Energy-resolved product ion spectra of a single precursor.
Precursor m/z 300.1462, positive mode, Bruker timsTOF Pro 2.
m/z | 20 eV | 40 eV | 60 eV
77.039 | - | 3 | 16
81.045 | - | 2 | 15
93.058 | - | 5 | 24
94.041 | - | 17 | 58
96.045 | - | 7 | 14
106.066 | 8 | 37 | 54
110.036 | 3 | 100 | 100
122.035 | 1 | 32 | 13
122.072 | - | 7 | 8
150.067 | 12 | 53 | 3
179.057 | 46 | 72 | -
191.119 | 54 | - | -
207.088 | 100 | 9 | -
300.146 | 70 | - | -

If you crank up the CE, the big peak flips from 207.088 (C9H11N4O2+) to 110.036 (C4H4N3O+).
Q: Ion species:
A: [M+H]+
Q: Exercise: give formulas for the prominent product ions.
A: 207.088 C9H11N4O2+, 191.119 C11H15N2O+, 179.057 C7H7N4O2+, 150.067 C7H8N3O+, 122.035 C5H4N3O+, 110.036 C4H4N3O+, 106.066 C7H8N+, 96.045 C5H6NO+
Q: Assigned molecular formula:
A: C15H17N5O2
Q: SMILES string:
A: CN(C(=O)Nc1cn[nH]c1)C1CCN(c2ccccc2)C1=O
